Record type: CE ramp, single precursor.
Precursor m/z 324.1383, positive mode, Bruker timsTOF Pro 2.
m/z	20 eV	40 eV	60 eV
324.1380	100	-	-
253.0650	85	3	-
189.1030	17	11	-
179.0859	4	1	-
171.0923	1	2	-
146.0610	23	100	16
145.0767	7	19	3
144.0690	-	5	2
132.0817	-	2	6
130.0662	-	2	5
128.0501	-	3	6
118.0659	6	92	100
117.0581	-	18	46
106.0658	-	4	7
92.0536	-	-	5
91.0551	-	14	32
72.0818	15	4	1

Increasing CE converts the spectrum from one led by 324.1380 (C15H22N3O3S+) to one led by 118.0659 (C8H8N+).
Question: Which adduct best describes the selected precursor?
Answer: [M+H]+
Question: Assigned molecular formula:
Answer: C15H21N3O3S
Question: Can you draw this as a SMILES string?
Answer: O=C(NCCS(=O)(=O)N1CCCC1)C1CC1c1cccnc1
Question: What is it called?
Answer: rac-(1R,2R)-2-(pyridin-3-yl)-N-[2-(pyrrolidine-1-sulfonyl)ethyl]cyclopropane-1-carboxamide
